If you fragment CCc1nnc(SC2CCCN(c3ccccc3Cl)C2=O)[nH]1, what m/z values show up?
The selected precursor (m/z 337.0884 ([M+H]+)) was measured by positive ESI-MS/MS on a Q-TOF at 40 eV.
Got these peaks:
98.072, 29
130.044, 11
138.011, 8
176.053, 6
180.058, 100
182.075, 11
208.053, 15
209.060, 9
212.030, 44
240.025, 10
Collision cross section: 174.7
